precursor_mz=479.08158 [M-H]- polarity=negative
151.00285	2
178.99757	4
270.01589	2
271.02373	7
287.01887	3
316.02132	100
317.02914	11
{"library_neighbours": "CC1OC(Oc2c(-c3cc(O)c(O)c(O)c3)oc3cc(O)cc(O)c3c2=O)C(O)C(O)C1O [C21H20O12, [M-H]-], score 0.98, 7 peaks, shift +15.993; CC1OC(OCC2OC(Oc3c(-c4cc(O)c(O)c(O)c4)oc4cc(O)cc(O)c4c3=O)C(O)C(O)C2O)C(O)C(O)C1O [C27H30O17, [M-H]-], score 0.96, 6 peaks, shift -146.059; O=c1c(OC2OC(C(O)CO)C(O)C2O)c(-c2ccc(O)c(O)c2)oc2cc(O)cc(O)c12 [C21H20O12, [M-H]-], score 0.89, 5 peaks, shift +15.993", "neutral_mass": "480.0904", "formula": "C21H20O13", "diagnostic_ions": "151.00285 = flavonoid A-ring RDA ion (1,3A-)", "class": "Flavonoid glycosides", "np_class": "Shikimates and Phenylpropanoids / Flavonoids", "groups": "phenol, alcohol, glycoside, benzene ring", "smiles": "O=c1c(OC2OC(CO)C(O)C(O)C2O)c(-c2cc(O)c(O)c(O)c2)oc2cc(O)cc(O)c12", "name": "myricetin-3-O-hexoside", "reported_from": "Betula pubescens, Betula pendula, Vitis vinifera and others", "instrument": "Orbitrap ID-X", "collision_energy": "45% (normalized)"}
